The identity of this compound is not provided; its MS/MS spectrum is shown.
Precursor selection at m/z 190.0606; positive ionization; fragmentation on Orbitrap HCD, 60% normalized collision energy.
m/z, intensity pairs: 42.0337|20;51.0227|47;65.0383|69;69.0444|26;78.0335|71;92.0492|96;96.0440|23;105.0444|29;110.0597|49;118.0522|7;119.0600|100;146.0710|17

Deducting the [M+H]+ adduct from the precursor gives 190.0606 - 1.0073 = 189.0533 Da.
Mass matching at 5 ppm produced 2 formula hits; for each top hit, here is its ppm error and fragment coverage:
C6H11ClF3N +0.6 ppm, 0%
C9H7N3O2 -2.7 ppm, 100%
m/z 69.0444 unexplained by C6H11ClF3N; explained by C9H7N3O2 as C3H5N2+.
Selected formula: C9H7N3O2 (error -2.7 ppm, RDBE 8).
Taking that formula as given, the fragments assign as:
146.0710 C8H8N3+, loss of carbon dioxide (CO2)
96.0440 C5H6NO+, loss of C4H2N2O
78.0335 C5H4N+, loss of C4H4N2O2
69.0444 C3H5N2+, loss of C6H3NO2
Substructure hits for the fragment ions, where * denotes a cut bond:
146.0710 *c1ccc(-n2ccnc2)cn1
78.0335 *c1ccc(*)nc1
69.0444 *n1ccnc1
Annotated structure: 5-(1H-Imidazol-1-yl)picolinic acid (C9H7N3O2), O=C(O)c1ccc(-n2ccnc2)cn1
